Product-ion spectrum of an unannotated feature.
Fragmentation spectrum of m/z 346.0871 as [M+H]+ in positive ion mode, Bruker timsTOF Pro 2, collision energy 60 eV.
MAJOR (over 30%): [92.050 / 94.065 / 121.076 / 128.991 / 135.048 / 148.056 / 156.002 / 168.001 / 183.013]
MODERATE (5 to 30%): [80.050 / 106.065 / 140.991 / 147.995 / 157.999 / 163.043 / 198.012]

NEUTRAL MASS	345.0793
FRAGMENTS	128.991 C6H3ClF+; 94.065 C6H8N+; 92.050 C6H6N+
FORMULA	C16H13ClFN5O
SMILES	CN(Cc1ccccn1)C(=O)c1cn(-c2cccc(Cl)c2F)nn1
